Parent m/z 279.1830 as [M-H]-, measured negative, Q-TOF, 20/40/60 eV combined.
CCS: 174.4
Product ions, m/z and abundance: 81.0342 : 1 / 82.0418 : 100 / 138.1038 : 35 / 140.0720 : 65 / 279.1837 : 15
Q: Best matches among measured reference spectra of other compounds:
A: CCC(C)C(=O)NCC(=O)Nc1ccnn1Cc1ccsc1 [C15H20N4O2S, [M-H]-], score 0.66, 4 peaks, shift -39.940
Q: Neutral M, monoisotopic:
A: 280.1899
Q: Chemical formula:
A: C14H24N4O2
Q: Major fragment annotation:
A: 140.0720 C7H10NO2-; 138.1038 C7H12N3-; 82.0418 C3H4N3-
Q: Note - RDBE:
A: 5
Q: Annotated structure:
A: CC(C)(C)n1nccc1NC(=O)NC1CCCCC1O
